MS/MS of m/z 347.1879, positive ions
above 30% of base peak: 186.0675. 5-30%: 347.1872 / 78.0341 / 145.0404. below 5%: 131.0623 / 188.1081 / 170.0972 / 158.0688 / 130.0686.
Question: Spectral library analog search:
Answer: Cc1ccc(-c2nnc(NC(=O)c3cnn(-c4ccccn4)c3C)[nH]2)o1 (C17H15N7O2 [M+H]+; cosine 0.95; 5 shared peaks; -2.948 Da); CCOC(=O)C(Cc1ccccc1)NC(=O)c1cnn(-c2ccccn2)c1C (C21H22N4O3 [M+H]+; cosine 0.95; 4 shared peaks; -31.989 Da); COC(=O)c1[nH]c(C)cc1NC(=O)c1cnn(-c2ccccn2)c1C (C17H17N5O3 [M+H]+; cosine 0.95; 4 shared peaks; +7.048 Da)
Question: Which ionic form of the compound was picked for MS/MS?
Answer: [M+H]+
Question: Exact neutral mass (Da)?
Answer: 346.1794
Question: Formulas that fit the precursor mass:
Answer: C18H23FN4O2 (+0.3 ppm), C13H24ClFN8 (+2.8 ppm), C21H22N4O (+3.6 ppm), C21H30S2 (+5.0 ppm); 42 CHNOPSFCl formulas within 10 ppm
Question: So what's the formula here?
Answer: C21H22N4O
Question: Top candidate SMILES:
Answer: Cc1cc(C)c2c(c1)CCN(C(=O)c1cnn(-c3ccccn3)c1C)C2
Question: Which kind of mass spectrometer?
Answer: Bruker timsTOF Pro 2
Question: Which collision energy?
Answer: stepped 20/40/60 eV
Question: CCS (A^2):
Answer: 187.9
